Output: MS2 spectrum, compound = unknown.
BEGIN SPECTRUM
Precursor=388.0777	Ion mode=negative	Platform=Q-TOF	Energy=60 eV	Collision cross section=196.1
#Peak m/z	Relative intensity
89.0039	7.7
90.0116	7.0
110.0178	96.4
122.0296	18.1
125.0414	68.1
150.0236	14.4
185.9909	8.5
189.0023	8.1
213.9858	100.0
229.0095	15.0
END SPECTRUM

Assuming [M-H]-, subtracting the adduct gives 388.0777 + 1.0073 = 389.0850 Da for the neutral.
161 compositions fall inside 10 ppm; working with C18H16FN3O4S (+1.1 ppm; RDBE 12).
Interpreting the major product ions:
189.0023 C7H6FO3S-, loss of C11H9N3O
125.0414 C7H6FO-, loss of C11H9N3O3S
Fragment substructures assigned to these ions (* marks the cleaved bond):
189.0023 *S(=O)(=O)c1ccc(F)c(OC)c1
125.0414 *c1ccc(F)c(OC)c1
Output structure COc1cc(S(=O)(=O)Nc2nnc(-c3ccc4c(c3)CCC4)o2)ccc1F, formula C18H16FN3O4S.
Positional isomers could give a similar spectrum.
